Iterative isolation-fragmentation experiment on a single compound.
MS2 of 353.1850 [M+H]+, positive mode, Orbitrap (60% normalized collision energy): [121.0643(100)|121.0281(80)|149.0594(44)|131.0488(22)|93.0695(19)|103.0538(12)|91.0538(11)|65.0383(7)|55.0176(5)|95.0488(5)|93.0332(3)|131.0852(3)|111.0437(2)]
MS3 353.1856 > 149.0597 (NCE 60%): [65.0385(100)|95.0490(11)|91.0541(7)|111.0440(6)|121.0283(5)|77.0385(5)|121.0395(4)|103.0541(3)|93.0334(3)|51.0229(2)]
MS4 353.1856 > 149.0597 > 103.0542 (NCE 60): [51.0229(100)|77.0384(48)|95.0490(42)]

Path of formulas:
C21H25N2O3+ -(C12H16N2O)-> C9H9O2+ -(CH2O2)-> C8H7+
Which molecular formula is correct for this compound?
C21H24N2O3
In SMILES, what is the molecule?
N(CC(=O)NC1CC(c2ccccc2)C1)C(=O)c1ccccc1OCC
